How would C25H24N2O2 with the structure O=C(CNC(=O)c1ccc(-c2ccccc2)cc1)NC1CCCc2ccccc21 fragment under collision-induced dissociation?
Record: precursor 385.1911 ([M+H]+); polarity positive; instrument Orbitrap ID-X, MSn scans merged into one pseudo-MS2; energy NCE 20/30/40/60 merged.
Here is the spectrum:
-----
238.0868=15 (C15H12NO2+)
181.0649=43 (C13H9O+)
169.0650=6 (C12H9O+)
155.0603=3 (C10H7N2+)
153.0698=19 (C12H9+)
152.0620=100 (C12H8+)
151.0542=4 (C12H7+)
145.0648=5 (C10H9O+)
131.0855=76 (C10H11+)
129.0698=4 (C10H9+)
127.0542=2 (C10H7+)
116.0620=5 (C9H8+)
115.0542=4 (C9H7+)
91.0542=44 (C7H7+)
65.0385=17
-----
